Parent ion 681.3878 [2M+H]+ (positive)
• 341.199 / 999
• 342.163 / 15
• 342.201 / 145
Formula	C19H24N4O2
Precursor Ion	C38H49N8O4+
Rdbe	10
Instrument	Bruker timsTOF Pro 2
Collision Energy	20 eV
Ccs	259.3
